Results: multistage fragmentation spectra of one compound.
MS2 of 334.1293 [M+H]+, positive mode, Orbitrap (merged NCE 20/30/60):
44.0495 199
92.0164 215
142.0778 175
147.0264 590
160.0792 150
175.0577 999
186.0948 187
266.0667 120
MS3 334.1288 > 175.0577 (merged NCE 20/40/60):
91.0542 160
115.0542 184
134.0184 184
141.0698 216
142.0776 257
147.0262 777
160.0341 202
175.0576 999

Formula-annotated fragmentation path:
C18H24NOS2+ -(C7H13NOS)-> C11H11S+
1. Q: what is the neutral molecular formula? C18H23NOS2
2. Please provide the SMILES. C1CCC(SCC(=O)NC(C)Cc2csc3ccccc23)C1
